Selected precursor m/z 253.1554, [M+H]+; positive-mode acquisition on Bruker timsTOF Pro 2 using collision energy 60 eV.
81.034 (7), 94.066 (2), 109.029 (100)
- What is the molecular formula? C13H20N2O3
- SMILES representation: Cc1ccoc1C(=O)N1CC(O)CC1CN(C)C
